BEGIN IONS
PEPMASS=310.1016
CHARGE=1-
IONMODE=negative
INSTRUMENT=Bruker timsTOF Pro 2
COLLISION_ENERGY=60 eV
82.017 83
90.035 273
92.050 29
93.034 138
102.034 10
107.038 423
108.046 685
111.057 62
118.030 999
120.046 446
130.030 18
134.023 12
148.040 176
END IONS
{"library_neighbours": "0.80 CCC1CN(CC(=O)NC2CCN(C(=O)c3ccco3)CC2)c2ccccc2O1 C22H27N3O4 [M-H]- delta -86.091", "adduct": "[M-H]-", "candidate_formulas": "C17H17N3OS (-1.1 ppm), C14H15F2N3O3 (+2.3 ppm), C11H19ClF5NO (+4.3 ppm); 39 CHNOPSFCl formulas within 10 ppm", "formula": "C14H15F2N3O3", "precursor_ion": "C14H14F2N3O3-", "name": "N-[2-(difluoromethoxy)phenyl]-2-[(1-ethyl-1H-pyrazol-4-yl)oxy]acetamide", "smiles": "CCn1cc(OCC(=O)Nc2ccccc2OC(F)F)cn1"}
